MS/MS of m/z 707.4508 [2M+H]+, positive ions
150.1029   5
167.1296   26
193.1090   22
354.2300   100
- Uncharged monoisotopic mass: 353.2216
- Neutral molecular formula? C20H27N5O
- Structure, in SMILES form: O=C(NCc1nnc2n1CCCCC2)NCC1(c2ccccc2)CCC1
- Instrument: Bruker timsTOF Pro 2
- Collision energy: stepped 20/40/60 eV
- Collision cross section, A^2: 263.5
